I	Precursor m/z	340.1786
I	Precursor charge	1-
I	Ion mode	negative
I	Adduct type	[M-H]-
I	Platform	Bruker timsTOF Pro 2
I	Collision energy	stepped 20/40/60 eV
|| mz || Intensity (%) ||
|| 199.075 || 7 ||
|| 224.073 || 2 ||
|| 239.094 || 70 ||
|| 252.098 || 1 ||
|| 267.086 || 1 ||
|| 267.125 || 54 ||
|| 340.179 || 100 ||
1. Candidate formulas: C18H23N5O2 (+2.1 ppm), C10H28ClN9S (-5.3 ppm), C15H29F2NO3S (+6.6 ppm), C14H29ClFN3O3 (-6.7 ppm), C11H28N5O5P (+9.0 ppm); 33 CHNOPSFCl formulas within 10 ppm
2. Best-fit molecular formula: C18H23N5O2
3. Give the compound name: 1-[5-(4-ethyl-6-oxo-1,6-dihydropyrimidin-2-yl)pyridin-2-yl]-N,N-dimethylpyrrolidine-2-carboxamide
4. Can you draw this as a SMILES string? CCc1cc(=O)[nH]c(-c2ccc(N3CCCC3C(=O)N(C)C)nc2)n1
